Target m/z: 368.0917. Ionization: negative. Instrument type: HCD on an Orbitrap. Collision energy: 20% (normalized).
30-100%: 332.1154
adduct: [M+Cl]-
candidate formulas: C18H23NOS2 (+0.6 ppm), C18H15N5O2 (-0.8 ppm), C9H17FN9O2P (-1.2 ppm), C11H20F4N3O2P (-1.9 ppm), C12H21Cl2N7 (-3.8 ppm); 29 CHNOPSFCl formulas within 5 ppm
formula: C18H15N5O2
precursor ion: C18H15ClN5O2-
fragments: 332.1154 C18H14N5O2-
neutral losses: ClH (hydrogen chloride) to 332.1154
smiles: Cc1ccn(-c2cccc(NC(=O)c3cc(-c4ccoc4)n[nH]3)c2)n1
